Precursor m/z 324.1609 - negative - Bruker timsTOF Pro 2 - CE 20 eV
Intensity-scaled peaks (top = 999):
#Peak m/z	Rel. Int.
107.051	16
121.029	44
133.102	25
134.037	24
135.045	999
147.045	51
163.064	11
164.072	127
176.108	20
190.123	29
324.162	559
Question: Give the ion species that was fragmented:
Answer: [M-H]-
Question: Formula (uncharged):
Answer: C20H23NO3
Question: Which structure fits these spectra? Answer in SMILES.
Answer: CCCC(C(=O)N1CCOc2ccc(O)cc2C1)c1ccccc1
